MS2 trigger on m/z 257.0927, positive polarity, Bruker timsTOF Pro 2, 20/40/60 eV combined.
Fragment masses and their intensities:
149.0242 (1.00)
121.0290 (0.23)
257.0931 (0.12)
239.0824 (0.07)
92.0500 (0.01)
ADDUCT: [M+H]+
FORMULA: C14H12N2O3
SMILES: O=C(NCc1ccccn1)c1ccc2c(c1)OCO2
NAME: N-[(pyridin-2-yl)methyl]-1,3-dioxaindane-5-carboxamide
